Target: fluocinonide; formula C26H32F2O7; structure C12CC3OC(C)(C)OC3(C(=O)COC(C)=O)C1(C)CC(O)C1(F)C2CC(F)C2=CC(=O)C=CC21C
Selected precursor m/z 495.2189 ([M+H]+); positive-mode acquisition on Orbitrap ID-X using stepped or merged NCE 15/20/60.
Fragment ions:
43.018  33 [C2H3O+]
101.023  19 [C4H5O3+]
121.065  100 [C8H9O+]
145.065  20 [C10H9O+]
253.123  18 [C17H17O2+]
291.139  22 [C17H20FO3+]
319.134  27 [C18H20FO4+]
337.144  35 [C18H22FO5+]
